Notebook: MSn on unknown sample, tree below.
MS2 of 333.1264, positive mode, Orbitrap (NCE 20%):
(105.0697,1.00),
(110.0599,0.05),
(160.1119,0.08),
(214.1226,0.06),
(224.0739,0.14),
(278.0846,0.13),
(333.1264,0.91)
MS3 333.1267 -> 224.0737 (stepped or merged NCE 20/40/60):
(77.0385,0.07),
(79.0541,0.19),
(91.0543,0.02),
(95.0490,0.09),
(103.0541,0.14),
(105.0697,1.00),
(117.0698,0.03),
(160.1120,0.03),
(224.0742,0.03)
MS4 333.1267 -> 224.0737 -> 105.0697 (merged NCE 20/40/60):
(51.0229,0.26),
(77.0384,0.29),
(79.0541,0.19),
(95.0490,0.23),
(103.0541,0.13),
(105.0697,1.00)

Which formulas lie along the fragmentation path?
C17H21N2O3S+ -(C6H7NO)-> C11H14NO2S+ -(C3H5NO2S)-> C8H9+
What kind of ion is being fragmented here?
[M+H]+
Which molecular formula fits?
C17H20N2O3S
Predicted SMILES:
c1c(OC2CN(S(=O)(=O)CCc3ccccc3)C2)ccnc1C
